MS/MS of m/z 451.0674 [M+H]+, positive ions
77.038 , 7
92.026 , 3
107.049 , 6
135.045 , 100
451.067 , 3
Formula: C20H20BrFN2O4
Fragments: 135.045 C8H7O2+; 107.049 C7H7O+; 77.038 C6H5+
Rdbe: 11
Groups: amide, methoxy, benzene ring, piperazine, aryl fluoride, aryl bromide
Smiles: COc1ccc(C(=O)N2CCN(C(=O)COc3ccc(Br)cc3F)CC2)cc1
Instrument: Bruker timsTOF Pro 2
Collision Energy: 20/40/60 eV combined
Ccs: 198.3
